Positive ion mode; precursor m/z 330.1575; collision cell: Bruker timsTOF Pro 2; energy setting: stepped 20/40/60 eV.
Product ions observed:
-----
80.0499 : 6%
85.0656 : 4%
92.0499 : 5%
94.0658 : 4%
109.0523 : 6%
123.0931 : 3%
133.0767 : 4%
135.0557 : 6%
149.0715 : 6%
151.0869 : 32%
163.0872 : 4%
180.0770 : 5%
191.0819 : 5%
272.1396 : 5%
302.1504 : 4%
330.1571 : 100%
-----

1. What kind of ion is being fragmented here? [M+H]+
2. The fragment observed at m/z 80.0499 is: C5H6N+
3. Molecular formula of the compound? C16H19N5O3
4. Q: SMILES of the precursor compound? Cc1cnc2c(c1)N(C(=O)c1cn(CC3(C)COC3)nn1)CCO2
5. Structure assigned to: 4-{7-methyl-1H,2H,3H-pyrido[2,3-b][1,4]oxazine-1-carbonyl}-1-[(3-methyloxetan-3-yl)methyl]-1H-1,2,3-triazole
